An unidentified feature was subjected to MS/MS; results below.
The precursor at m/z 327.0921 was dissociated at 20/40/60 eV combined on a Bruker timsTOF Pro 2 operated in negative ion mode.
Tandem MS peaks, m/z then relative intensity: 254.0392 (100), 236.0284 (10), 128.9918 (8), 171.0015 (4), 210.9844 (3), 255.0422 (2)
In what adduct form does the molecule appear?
[M-H]-
What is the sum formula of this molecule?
C15H18ClFN2O3
Which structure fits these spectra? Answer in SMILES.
CNC(=O)CC1(O)CCCN(C(=O)c2ccc(Cl)c(F)c2)C1
